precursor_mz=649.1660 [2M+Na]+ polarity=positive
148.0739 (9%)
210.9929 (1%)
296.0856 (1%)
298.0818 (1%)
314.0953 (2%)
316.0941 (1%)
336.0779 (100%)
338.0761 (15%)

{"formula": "C15H17ClFNO3", "smiles": "CC(CN(C(=O)Cc1c(F)cccc1Cl)C1CC1)C(=O)O", "name": "3-[2-(2-chloro-6-fluorophenyl)-N-cyclopropylacetamido]-2-methylpropanoic acid", "instrument": "Bruker timsTOF Pro 2", "collision_energy": "40 eV", "ccs": "227.8"}
